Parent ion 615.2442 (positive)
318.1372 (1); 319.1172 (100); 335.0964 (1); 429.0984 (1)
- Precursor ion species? [2M+Na]+
- Formula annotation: C16H16N4O2
- Note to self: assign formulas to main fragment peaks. 319.1172 C16H16N4NaO2+
- Ring/double-bond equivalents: 11
- Instrument: Bruker timsTOF Pro 2
- CE: 20 eV
- Collision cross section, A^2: 236.3
